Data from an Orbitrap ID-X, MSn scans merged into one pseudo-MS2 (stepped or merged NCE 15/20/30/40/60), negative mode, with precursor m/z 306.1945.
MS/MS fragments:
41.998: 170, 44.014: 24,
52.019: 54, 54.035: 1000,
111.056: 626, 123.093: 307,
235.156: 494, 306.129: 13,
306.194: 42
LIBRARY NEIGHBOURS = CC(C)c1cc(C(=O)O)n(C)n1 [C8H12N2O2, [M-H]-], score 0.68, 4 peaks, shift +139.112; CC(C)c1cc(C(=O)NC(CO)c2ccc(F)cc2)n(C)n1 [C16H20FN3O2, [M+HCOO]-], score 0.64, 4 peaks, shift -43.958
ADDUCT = [M-H]-
NEUTRAL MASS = 307.2008
FORMULA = C15H25N5O2
RDBE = 6
SMILES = CCNC(=O)N1CCC(NC(=O)c2cc(C(C)C)nn2C)C1
